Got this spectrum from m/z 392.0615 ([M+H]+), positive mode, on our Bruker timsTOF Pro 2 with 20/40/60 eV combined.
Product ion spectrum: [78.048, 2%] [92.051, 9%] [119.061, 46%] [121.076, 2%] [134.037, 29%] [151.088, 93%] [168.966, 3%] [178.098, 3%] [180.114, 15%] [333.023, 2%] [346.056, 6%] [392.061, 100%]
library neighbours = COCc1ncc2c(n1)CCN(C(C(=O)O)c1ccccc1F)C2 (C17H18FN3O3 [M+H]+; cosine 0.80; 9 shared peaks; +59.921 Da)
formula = C17H18BrN3O3
fragments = 346.056 C16H17BrN3O+; 180.114 C9H14N3O+; 151.088 C8H11N2O+; 119.061 C7H7N2+
groups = carboxylic acid; methoxy; tertiary amine; benzene ring; pyrimidine; aryl bromide
smiles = COCc1ncc2c(n1)CCN(C(C(=O)O)c1cccc(Br)c1)C2
name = 2-(3-bromophenyl)-2-[2-(methoxymethyl)-5H,6H,7H,8H-pyrido[4,3-d]pyrimidin-6-yl]acetic acid
